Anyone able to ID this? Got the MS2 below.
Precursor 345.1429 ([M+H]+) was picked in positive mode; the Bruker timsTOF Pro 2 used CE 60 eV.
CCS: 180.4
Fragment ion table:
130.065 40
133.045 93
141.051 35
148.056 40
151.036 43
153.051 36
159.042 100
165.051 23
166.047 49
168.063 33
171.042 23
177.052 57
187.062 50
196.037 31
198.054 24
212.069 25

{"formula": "C16H19F3N2O3", "smiles": "O=C(NC1CCOC1)N1CCOC(c2ccc(C(F)(F)F)cc2)C1"}
